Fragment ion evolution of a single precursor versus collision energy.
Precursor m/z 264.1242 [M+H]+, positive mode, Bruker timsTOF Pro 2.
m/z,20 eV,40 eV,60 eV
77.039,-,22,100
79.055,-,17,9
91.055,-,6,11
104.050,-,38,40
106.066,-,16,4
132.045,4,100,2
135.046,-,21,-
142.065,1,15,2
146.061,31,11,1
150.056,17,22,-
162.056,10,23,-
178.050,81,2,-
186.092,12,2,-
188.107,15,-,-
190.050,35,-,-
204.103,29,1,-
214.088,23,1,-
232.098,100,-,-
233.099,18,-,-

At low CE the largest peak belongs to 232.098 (C13H14NO3+); by high CE, 77.039 (C6H5+) is largest.
So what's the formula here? C14H17NO4. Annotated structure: COC(C(=O)Nc1ccc(C)c(C(=O)O)c1)C1CC1. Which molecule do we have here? 5-(2-cyclopropyl-2-methoxyacetamido)-2-methylbenzoic acid.
